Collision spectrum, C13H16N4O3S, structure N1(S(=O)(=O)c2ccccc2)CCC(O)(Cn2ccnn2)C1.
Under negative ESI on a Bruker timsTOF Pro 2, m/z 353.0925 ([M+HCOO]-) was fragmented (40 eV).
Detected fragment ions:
68.025 16
93.034 2
141.002 100
224.039 51
225.034 3
279.060 3
279.097 2
